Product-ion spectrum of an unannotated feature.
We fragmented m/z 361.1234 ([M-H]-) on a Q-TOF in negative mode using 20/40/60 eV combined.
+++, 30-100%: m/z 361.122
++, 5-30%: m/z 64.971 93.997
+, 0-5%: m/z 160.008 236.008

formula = C18H22N2O4S
name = N-[1-(3-methylphenyl)cyclopentyl]-5-(methylsulfamoyl)furan-3-carboxamide
smiles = O=S(=O)(NC)c1cc(C(=O)NC2(c3cccc(C)c3)CCCC2)co1
